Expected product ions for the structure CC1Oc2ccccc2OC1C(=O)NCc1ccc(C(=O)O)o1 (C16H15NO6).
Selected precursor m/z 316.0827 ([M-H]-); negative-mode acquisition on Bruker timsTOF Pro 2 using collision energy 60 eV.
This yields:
strong (>30%): 108.022 [C6H4O2-] 109.030 [C6H5O2-]
medium (5-30%): 96.046 [C5H6NO-] 149.063 [C9H9O2-]
weak (<5%): 92.051 [C6H6N-]
CCS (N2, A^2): 176.9
